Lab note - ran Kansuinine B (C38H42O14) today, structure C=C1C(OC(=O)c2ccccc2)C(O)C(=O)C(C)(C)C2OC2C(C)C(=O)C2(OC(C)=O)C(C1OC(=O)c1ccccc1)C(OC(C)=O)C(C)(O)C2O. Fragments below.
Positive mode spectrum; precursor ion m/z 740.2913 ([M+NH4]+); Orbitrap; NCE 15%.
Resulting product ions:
strong (>30%): 295.1328 341.1381 359.1484 401.1598 479.1903
medium (5-30%): 313.1427 383.1480 419.1694
